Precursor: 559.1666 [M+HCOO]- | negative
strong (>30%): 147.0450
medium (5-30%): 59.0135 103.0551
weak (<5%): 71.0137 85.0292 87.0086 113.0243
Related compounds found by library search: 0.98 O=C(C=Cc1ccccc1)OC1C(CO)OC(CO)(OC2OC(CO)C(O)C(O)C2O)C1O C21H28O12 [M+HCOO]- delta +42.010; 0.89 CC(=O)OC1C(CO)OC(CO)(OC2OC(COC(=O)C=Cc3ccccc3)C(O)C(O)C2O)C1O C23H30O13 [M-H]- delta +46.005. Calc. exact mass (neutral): 514.1686. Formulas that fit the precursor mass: C23H30O13 (-0.5 ppm), C21H31F4N2O4PS (+1.1 ppm), C25H33ClF2N2OS2 (-1.3 ppm), C21H23FN10O3S (+4.8 ppm); 235 CHNOPSFCl formulas within 5 ppm. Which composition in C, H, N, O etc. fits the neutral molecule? C23H30O13. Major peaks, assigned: 147.0450 C9H7O2-; 103.0551 C8H7-; 59.0135 C2H3O2-. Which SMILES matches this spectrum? CC(=O)OCC1OC(OC2(CO)OC(CO)C(OC(=O)C=Cc3ccccc3)C2O)C(O)C(O)C1O. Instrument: Orbitrap ID-X. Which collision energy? NCE 60%.
